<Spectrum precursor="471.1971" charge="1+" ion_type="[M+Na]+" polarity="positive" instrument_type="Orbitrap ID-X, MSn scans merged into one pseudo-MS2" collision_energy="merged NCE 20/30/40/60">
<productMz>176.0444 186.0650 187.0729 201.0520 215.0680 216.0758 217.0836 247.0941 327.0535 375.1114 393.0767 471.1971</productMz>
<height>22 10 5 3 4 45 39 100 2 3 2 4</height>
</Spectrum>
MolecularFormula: C24H32O8. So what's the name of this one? Isoasatone A. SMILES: C=CCC12C=C(OC)C(=O)C(OC)(OC)C1C1C(C=CC)=CC2(OC)C(=O)C1(OC)OC.
